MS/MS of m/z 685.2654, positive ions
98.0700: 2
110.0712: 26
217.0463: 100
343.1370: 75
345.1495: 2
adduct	[2M+H]+
formula	C18H16F2N4O
fragments	343.1370 C18H17F2N4O+, 217.0463 C13H7F2O+, 110.0712 C5H8N3+
groups	amide; benzene ring; aryl fluoride
smiles	c1cc(F)ccc1-c1ccc(C(=O)NCc2nnc(C)n2C)c(F)c1
name	N-[(4,5-dimethyl-4H-1,2,4-triazol-3-yl)methyl]-3,4'-difluoro-[1,1'-biphenyl]-4-carboxamide
instrument	Bruker timsTOF Pro 2
collision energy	60 eV
ccs	252.3
